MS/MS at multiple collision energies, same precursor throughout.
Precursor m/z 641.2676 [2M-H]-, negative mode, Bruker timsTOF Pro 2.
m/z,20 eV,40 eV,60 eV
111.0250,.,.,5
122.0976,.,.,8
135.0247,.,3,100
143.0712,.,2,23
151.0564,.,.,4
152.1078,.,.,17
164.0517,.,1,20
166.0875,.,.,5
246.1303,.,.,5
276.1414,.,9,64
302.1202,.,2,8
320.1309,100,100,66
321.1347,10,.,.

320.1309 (C17H19FNO4-) rules the low-energy spectrum, and 135.0247 (C8H4FO-) rules the high-energy one.
Annotated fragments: 320.1309 C17H19FNO4-, 164.0517 C9H7FNO-, 152.1078 C9H14NO-, 143.0712 C7H11O3-, 135.0247 C8H4FO-. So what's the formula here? C17H20FNO4. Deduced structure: O=C(O)C(CNCc1cc2cc(F)ccc2o1)C1CCOCC1.
